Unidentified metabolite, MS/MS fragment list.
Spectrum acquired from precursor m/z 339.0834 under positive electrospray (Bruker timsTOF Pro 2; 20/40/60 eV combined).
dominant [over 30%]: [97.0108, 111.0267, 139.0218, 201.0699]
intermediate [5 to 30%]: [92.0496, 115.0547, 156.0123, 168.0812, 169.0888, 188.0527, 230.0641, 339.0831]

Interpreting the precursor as [M+H]+ gives M = 339.0834 - 1.0073, i.e. 338.0761 Da.
Taking C15H18N2O3S2 from the 108 candidates at 10 ppm (+0.7 ppm error, RDBE 8).
Observed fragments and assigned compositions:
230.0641 C13H12NOS+, loss of C2H7NO2S
201.0699 C8H13N2O2S+, loss of C7H6OS
156.0123 C6H6NO2S+, loss of C9H13NOS
139.0218 C7H7OS+, loss of C8H12N2O2S
111.0267 C6H7S+, loss of C9H12N2O3S
97.0108 C5H5S+, loss of C10H14N2O3S
92.0496 C6H6N+, loss of C9H13NO3S2
Portions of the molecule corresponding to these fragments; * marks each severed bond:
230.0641 *c1cccc(NC(=O)CCc2ccsc2)c1
201.0699 *Nc1cccc(S(=O)(=O)N(C)C)c1
156.0123 *Nc1cccc(S(*)(=O)=O)c1
139.0218 *C(=O)CCc1ccsc1
Formula C15H18N2O3S2 - structure c1sccc1CCC(=O)Nc1cccc(S(=O)(=O)N(C)C)c1.
